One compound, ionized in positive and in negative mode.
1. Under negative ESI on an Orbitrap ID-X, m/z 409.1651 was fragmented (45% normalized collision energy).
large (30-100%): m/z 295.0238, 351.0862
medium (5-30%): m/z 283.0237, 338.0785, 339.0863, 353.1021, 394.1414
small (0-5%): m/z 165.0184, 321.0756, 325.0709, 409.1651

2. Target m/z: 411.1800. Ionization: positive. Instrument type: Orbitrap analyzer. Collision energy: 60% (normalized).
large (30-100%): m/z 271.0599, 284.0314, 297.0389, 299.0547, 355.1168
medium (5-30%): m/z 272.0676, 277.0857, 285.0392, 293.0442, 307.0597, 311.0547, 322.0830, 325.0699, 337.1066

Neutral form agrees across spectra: 410.1724 from 409.1651 as [M-H]-, 410.1727 from 411.1800 as [M+H]+.
Write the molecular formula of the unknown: C24H26O6. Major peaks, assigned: from the [M+H]+ precursor, 355.1168 C20H19O6+; 299.0547 C16H11O6+; 297.0389 C16H9O6+; 284.0314 C15H8O6+; 271.0599 C15H11O5+. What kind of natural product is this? Shikimates and Phenylpropanoids / Xanthones / Plant xanthones. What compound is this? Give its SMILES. COc1c(O)cc2oc3cc(O)c4c(c3c(=O)c2c1CC=C(C)C)OC(C)(C)CC4. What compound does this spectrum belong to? 1-Isomangostin. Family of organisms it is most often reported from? Clusiaceae.
